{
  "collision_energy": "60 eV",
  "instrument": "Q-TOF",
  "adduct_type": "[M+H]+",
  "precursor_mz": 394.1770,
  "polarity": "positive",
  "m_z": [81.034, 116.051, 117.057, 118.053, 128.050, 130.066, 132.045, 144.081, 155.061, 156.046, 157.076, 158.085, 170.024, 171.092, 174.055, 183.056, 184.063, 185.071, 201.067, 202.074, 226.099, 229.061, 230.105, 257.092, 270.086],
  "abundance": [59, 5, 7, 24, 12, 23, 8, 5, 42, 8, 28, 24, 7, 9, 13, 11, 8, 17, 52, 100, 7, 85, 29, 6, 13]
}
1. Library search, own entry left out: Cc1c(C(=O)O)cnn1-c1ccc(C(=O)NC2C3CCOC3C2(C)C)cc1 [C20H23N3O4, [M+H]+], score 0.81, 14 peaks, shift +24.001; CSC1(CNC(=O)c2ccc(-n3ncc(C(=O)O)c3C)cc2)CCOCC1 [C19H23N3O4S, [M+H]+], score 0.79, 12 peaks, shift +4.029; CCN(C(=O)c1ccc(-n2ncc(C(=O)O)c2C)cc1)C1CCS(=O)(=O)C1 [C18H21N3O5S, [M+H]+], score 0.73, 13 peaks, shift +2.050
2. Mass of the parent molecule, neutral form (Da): 393.1689
3. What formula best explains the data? C22H23N3O4
4. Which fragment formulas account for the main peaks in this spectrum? 230.105 C13H14N2O2+; 229.061 C12H9N2O3+; 202.074 C11H10N2O2+; 201.067 C11H9N2O2+; 158.085 C10H10N2+; 157.076 C10H9N2+; 155.061 C10H7N2+; 81.034 C5H5O+
5. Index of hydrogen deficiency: 13
6. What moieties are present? ester; amide; benzene ring; furan; pyrazole
7. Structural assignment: c1(C)c(C(=O)OCC)cnn1-c1ccc(C(=O)N(Cc2ccco2)C2CC2)cc1
